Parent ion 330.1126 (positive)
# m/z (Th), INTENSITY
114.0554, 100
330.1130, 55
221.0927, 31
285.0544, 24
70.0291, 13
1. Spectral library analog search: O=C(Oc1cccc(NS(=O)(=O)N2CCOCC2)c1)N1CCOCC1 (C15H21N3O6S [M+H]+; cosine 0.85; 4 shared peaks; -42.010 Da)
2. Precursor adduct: [M+H]+
3. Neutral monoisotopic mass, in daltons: 329.1045
4. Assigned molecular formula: C13H19N3O5S
5. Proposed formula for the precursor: C13H20N3O5S+
6. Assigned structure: CN(C)S(=O)(=O)Nc1cccc(OC(=O)N2CCOCC2)c1
7. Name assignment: 3-[(dimethylsulfamoyl)amino]phenyl morpholine-4-carboxylate
8. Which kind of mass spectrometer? Bruker timsTOF Pro 2
9. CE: 20/40/60 eV combined
10. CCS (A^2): 170.5
